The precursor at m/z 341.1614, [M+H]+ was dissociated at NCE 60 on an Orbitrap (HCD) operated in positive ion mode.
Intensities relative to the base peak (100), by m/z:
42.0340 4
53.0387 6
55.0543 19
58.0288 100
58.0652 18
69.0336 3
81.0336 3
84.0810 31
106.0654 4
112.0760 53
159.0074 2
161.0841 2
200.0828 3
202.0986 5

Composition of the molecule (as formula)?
C18H20N4O3
Assigned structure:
CNC(=O)C1(c2nc(-c3ccc(N4CCCC4=O)cc3)no2)CCC1
